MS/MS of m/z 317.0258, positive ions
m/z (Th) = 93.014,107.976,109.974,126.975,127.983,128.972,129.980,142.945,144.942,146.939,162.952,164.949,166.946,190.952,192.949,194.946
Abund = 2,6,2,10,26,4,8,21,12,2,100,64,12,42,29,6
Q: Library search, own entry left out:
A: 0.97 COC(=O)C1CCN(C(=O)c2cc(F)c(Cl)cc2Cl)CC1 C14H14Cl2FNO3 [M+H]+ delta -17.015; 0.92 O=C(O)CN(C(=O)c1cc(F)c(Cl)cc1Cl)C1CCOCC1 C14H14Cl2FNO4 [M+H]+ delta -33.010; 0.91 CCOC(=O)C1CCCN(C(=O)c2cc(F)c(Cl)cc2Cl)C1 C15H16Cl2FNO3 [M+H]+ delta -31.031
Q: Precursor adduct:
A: [M+H]+
Q: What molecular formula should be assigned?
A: C13H11Cl2FN2O2
Q: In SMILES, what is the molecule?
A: O=C(c1cc(F)c(Cl)cc1Cl)N(C)Cc1cc(C)on1
Q: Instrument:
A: Bruker timsTOF Pro 2
Q: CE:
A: 60 eV
Q: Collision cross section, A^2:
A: 164.5
